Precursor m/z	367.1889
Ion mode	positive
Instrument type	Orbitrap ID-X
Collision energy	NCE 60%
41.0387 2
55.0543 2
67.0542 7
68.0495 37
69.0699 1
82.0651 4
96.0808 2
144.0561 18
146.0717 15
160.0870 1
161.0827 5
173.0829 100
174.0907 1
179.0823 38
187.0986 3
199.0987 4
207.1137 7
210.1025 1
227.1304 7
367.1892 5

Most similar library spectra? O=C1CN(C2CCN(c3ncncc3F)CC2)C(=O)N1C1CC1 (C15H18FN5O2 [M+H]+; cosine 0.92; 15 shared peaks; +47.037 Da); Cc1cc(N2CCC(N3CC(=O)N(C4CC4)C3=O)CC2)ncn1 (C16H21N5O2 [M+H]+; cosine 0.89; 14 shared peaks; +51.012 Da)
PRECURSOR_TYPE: [M+H]+
State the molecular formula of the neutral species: C19H22N6O2
Main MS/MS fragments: 179.0823 C9H11N2O2+; 173.0829 C9H9N4+; 146.0717 C8H8N3+; 144.0561 C8H6N3+; 68.0495 C4H6N+
Structure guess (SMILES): O=C1N(C2CCN(c3nc(C)nc4cnccc34)CC2)CC(=O)N1C1CC1
Best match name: 3-cyclopropyl-1-(1-{2-methylpyrido[3,4-d]pyrimidin-4-yl}piperidin-4-yl)imidazolidine-2,4-dione
